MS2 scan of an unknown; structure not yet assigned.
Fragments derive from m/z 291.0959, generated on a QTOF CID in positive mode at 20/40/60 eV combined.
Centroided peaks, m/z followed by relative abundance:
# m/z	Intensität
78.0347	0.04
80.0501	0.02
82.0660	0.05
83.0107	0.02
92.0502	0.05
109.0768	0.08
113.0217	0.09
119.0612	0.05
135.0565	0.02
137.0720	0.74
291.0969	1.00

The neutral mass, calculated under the [M+H]+ assumption, is 291.0959 - 1.0073 = 290.0886 Da.
Taking C12H13F3N2O3 from the 43 candidates at 10 ppm (+2.7 ppm error, RDBE 6).
Formulas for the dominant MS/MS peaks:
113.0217 C3H4F3O+, loss of C9H10N2O2
82.0660 C5H8N+, loss of C7H6F3NO3
Fragment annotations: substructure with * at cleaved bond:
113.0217 *COCC(F)(F)F
Best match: c1ccnc2c1N(C(=O)CCOCC(F)(F)F)CCO2 [C12H13F3N2O3]
